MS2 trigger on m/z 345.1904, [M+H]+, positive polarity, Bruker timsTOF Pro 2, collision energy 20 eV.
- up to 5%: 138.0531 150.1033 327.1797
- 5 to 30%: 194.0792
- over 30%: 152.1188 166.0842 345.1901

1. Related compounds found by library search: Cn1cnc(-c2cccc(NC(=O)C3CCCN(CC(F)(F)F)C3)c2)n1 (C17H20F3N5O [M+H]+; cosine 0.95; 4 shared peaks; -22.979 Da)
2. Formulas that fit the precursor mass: C16H23F3N4O (+2.1 ppm), C15H27F3O5 (+6.0 ppm), C15H25FN4O4 (-8.3 ppm); 45 CHNOPSFCl formulas within 10 ppm
3. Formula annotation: C16H23F3N4O
4. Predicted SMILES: CN(C)c1ncccc1N(C)C(=O)C1CCCN(CC(F)(F)F)C1
